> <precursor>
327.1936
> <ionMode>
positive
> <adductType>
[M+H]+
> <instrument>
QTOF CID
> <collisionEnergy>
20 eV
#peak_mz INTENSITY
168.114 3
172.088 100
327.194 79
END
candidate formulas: C17H22N6O (+2.5 ppm), C21H26O3 (-5.7 ppm), C12H28FN4O3P (-6.1 ppm), C14H26N6OS (-7.8 ppm), C19H31ClS (+8.7 ppm); 33 CHNOPSFCl formulas within 10 ppm
formula: C17H22N6O
fragments: 172.088 C10H10N3+
smiles: CN1C(=O)NC2CN(Cc3cn(C)nc3-c3ccncc3)CCC21
